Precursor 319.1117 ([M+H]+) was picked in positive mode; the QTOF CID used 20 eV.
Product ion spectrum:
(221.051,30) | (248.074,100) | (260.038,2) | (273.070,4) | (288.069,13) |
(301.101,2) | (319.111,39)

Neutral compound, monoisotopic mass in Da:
318.1038
What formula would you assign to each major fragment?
288.069 C15H14NO3S+; 273.070 C14H13N2O2S+; 248.074 C13H14NO2S+; 221.051 C11H11NO2S+
Write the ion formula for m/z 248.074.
C13H14NO2S+
Observed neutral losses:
CH5N (methylamine) to 288.069, C2H6O (ethanol) to 273.070
Which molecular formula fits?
C16H18N2O3S
Total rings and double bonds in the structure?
9
Moieties:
ester, lactam, aniline nitrogen, benzene ring, thiophene
SMILES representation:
c12ccc(NC3CCN(C)C3=O)cc1cc(C(=O)OCC)s2
